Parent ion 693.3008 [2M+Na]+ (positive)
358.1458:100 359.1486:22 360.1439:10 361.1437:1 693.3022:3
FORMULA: C18H25NO3S
INSTRUMENT: Bruker timsTOF Pro 2
COLLISION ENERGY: 20 eV
CCS: 273.1
